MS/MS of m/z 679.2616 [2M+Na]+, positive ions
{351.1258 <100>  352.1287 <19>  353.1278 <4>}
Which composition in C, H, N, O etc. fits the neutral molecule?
C17H20N4OS
Can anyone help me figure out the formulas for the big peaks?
351.1258 C17H20N4NaOS+
Which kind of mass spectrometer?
Bruker timsTOF Pro 2
Energy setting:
40 eV
Collision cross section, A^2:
254.6
